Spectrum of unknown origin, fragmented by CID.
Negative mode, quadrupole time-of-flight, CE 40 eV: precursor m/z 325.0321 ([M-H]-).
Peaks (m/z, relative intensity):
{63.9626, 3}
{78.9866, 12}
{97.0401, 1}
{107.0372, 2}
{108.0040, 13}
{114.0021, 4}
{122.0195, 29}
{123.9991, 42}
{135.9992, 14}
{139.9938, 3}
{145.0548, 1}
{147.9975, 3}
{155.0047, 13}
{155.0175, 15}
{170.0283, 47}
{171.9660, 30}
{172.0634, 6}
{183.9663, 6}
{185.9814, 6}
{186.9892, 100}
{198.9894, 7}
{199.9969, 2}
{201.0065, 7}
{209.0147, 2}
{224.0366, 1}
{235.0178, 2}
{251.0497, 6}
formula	C13H14N2O4S2
groups	amide, thioether, benzene ring
smiles	Cc1cc(NC(=O)CSc2ccc(S(C)(=O)=O)cc2)on1
